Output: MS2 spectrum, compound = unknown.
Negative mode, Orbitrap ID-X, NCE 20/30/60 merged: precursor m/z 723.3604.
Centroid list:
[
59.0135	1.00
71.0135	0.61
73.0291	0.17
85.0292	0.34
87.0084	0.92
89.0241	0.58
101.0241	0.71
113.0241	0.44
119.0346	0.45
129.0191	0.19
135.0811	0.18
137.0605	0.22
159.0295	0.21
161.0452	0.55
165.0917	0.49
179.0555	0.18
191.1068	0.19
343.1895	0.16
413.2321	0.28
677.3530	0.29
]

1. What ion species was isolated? [M+HCOO]-
2. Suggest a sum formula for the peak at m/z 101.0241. C4H5O3-
3. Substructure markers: 113.0241 = hexuronic-acid or hexose ring fragment, 59.0135 = acetate or sugar cross-ring ion
4. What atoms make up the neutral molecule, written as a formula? C36H54O12
5. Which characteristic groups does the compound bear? ketone; alcohol; glycoside; steroid-type tetracycle
6. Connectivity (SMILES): CC(C)(O)C=CC(=O)C(C)(O)C1C(O)CC2(C)C3CC=C4C(CC(OC5OC(CO)C(O)C(O)C5O)C(=O)C4(C)C)C3(C)C(=O)CC12C
7. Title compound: arvenin III
8. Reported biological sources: Picrorhiza kurrooa, Bryonia cretica
